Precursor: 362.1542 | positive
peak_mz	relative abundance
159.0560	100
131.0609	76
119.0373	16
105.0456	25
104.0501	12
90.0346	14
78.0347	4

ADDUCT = [M+H]+
FORMULA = C18H23N3O3S
PRECURSOR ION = C18H24N3O3S+
FRAGMENTS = 159.0560 C9H7N2O+; 131.0609 C8H7N2+
SMILES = Cc1nc(C(=O)N2CCS(=O)(=O)C3(CCCCC3)C2)c2ccccn12
INSTRUMENT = Bruker timsTOF Pro 2
COLLISION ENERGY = 60 eV
CCS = 182.7
